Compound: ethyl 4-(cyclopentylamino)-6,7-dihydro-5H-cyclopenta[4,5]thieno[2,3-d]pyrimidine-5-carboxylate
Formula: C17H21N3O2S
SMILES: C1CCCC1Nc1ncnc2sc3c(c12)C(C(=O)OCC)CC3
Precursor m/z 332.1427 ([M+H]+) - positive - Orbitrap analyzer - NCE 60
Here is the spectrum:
- Tall [over 30%]: 190.0432	260.1186	286.0982
- Medium [5 to 30%]: 236.0489
- Short [up to 5%]: 69.0696	167.0603	208.0539	258.1058	264.0803
